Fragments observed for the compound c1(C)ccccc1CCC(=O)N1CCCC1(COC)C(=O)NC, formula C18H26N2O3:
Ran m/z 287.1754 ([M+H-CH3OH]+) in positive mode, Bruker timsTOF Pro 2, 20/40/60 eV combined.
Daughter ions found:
79.055 (84) = C6H7+
80.050 (22) = C5H6N+
82.066 (185) = C5H8N+
91.055 (36) = C7H7+
100.076 (34) = C5H10NO+
105.070 (169) = C8H9+
110.061 (27) = C6H8NO+
114.092 (999) = C6H12NO+
119.086 (63) = C9H11+
287.177 (272) = C17H23N2O2+
Collision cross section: 163.1
